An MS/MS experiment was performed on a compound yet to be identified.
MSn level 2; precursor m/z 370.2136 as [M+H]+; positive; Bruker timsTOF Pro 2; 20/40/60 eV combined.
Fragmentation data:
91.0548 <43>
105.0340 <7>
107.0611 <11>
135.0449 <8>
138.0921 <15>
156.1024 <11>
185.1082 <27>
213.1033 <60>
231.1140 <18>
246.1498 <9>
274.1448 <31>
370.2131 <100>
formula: C21H27N3O3
name: 3-(1-{4-[(3,5-dimethyl-1H-pyrazol-1-yl)methyl]benzoyl}piperidin-2-yl)propanoic acid
smiles: Cc1cc(C)n(Cc2ccc(C(=O)N3CCCCC3CCC(=O)O)cc2)n1
